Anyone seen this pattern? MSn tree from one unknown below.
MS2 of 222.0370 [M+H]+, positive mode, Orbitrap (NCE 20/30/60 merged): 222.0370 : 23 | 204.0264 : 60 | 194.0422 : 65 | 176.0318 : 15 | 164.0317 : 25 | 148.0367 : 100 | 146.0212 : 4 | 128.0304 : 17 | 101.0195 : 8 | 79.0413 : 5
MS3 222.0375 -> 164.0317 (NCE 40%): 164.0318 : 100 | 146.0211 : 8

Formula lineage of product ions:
C8H7F3NO3+ -(C2H2O2)-> C6H5F3NO+
1. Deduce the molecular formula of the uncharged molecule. C8H6F3NO3
2. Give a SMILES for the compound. O=C(O)Cn1cc(C(F)(F)F)ccc1=O
